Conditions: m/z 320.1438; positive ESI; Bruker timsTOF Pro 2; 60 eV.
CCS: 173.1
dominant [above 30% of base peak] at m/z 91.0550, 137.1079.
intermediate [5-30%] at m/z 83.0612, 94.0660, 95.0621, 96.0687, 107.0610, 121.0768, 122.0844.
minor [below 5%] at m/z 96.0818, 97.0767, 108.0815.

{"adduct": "[M+H]+", "formula": "C16H21N3O2S", "groups": "sulfonamide; benzene ring; imidazole", "smiles": "Cc1cccc(S(=O)(=O)N2CC(C)(C)C2c2nccn2C)c1"}
